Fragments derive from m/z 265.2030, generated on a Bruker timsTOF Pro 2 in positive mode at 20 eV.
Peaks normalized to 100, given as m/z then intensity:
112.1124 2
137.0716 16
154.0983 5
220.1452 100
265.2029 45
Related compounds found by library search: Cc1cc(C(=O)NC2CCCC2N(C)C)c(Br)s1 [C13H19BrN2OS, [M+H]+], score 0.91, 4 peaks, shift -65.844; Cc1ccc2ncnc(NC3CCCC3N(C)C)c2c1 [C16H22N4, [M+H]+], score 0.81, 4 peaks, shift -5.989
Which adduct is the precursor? [M+H]+
Q: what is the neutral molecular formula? C14H24N4O
Can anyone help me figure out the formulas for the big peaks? 220.1452 C12H18N3O+, 154.0983 C7H12N3O+, 137.0716 C7H9N2O+
Any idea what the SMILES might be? CC(C)n1ccc(C(=O)NC2CCCC2N(C)C)n1
